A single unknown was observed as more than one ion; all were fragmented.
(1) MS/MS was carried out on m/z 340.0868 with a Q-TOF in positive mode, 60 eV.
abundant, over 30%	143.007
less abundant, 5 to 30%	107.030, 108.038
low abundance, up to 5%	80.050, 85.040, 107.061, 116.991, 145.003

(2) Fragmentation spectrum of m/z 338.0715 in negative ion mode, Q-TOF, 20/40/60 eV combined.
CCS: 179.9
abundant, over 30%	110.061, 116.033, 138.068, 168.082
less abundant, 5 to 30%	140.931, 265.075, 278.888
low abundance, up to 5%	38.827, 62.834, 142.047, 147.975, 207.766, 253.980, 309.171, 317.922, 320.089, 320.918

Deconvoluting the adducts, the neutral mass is 339.0795 from 340.0868 as [M+H]+; 339.0788 from 338.0715 as [M-H]-.
1. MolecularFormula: C15H15ClFN3O3
2. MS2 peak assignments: from the [M+H]+ precursor, 143.007 C7H5ClF+, 107.030 C7H4F+, 85.040 C3H5N2O+
3. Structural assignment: O=C(Cc1ccc(F)cc1Cl)NC1COCC1Oc1cn[nH]c1
4. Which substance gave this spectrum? 2-(2-chloro-4-fluorophenyl)-N-[(3S,4S)-4-(1H-pyrazol-4-yloxy)oxolan-3-yl]acetamide
